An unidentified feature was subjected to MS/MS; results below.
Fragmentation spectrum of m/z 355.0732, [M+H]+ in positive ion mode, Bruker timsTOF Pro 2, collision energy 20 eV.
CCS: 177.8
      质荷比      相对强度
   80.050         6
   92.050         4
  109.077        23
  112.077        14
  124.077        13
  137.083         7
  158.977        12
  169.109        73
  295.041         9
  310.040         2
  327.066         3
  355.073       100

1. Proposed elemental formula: C15H16Cl2N4O2
2. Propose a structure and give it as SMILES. Clc1c(Cl)cccc1CC(=O)N1CC(OC)C(c2c[nH]nn2)C1
